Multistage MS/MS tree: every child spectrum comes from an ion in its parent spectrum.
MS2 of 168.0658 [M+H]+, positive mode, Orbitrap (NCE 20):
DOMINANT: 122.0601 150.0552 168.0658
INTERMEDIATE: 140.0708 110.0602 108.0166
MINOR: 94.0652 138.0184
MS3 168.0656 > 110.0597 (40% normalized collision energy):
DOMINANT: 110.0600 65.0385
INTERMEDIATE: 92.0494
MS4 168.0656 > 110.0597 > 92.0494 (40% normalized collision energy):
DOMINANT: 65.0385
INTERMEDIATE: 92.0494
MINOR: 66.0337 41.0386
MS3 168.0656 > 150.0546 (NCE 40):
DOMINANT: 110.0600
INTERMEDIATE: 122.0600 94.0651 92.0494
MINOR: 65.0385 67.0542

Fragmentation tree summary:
C8H10NO3+ -(C2H2O2)-> C6H8NO+ -(H2O)-> C6H6N+
C8H10NO3+ -(H2O)-> C8H8NO2+
formula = C8H9NO3
smiles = c1(C)cccn(CC(=O)O)c1=O
